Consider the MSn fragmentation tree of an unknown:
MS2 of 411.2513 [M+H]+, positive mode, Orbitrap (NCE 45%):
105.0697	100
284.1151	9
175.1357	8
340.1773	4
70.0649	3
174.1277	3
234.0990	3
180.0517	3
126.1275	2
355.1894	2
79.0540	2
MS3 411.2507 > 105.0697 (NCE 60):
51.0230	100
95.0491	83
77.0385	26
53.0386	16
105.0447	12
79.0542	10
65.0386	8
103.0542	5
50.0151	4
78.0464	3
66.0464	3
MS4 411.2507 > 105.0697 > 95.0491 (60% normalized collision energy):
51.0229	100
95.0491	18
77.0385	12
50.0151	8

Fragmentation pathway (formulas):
C22H31N6O2+ -(C14H22N6O2)-> C8H9+
Q: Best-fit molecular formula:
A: C22H30N6O2
Q: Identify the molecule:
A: Vesatolimod
Q: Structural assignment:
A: CCCCOc1nc(N)c2c(n1)N(Cc1cccc(CN3CCCC3)c1)CC(=O)N2
